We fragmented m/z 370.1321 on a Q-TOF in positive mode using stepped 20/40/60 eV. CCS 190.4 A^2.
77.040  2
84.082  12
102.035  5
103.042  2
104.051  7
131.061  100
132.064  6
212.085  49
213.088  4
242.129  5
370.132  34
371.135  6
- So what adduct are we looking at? [M+H]+
- Which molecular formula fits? C20H20ClN3O2
- Which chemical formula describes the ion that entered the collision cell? C20H21ClN3O2+
- Can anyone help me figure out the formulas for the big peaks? 242.129 C14H16N3O+, 212.085 C11H15ClNO+, 104.051 C7H6N+, 102.035 C7H4N+, 84.082 C5H10N+
- What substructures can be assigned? amide; aniline nitrogen; nitrile; benzene ring; piperidine; aryl chloride
- Structure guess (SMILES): N#Cc1cccc(NCC(=O)N2CCC(Oc3ccccc3Cl)CC2)c1
- What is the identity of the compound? 3-({2-[4-(2-chlorophenoxy)piperidin-1-yl]-2-oxoethyl}amino)benzonitrile
